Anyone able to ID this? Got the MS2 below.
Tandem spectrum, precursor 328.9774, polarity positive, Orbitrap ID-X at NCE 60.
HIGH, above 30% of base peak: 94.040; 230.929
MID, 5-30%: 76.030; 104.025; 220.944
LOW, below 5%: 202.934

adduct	[M+H]+
formula	C11H9IN2O2
smiles	Cc1cc(NC(=O)c2ccccc2I)no1
